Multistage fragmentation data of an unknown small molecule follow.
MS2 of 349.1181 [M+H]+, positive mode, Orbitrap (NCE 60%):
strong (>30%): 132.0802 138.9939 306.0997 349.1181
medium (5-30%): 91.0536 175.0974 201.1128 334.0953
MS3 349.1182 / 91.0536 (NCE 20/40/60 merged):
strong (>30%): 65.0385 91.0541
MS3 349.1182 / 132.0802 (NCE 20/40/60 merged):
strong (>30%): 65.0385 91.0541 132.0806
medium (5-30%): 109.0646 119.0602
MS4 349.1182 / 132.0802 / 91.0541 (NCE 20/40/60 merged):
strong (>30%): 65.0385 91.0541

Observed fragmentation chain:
C20H17N2O4+, minus C13H10N2O4 gives C7H7+
What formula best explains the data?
C20H16N2O4
Connectivity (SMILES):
COc1ccc2c(=O)c3c(=O)n(-c4ccc(C)cc4)c(C)nc3oc2c1
